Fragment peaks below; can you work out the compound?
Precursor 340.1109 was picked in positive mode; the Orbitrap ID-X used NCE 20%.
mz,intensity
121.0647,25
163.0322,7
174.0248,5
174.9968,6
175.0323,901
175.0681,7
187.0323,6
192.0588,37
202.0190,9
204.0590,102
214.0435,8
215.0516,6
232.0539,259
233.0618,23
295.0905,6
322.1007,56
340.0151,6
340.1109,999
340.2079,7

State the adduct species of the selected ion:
[M+H]+
Neutral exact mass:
339.1041
Formula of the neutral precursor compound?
C18H17N3O2S
Which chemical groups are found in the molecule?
amide, benzene ring, thiophene
Annotated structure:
Cc1ccccc1OCC(=O)NCc1nccnc1-c1ccsc1
